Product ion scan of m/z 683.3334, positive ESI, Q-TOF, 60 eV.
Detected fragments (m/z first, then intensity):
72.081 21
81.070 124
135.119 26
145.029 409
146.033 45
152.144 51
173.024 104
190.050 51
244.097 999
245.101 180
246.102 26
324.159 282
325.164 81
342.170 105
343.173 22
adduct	[2M+H]+
neutral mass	341.1627
formula	C20H23NO4
precursor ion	C40H47N2O8+
fragments	342.170 C20H24NO4+, 324.159 C20H22NO3+, 244.097 C14H14NO3+, 190.050 C10H8NO3+, 173.024 C10H5O3+, 152.144 C10H18N+, 145.029 C9H5O2+, 81.070 C6H9+
groups	amide; benzene ring; morpholine
smiles	C(=O)(c1cc2ccccc2c(=O)o1)N1CC(C)(C)OC2(CCCC2)C1
name	3-{7,7-dimethyl-6-oxa-9-azaspiro[4.5]decane-9-carbonyl}-1H-isochromen-1-one
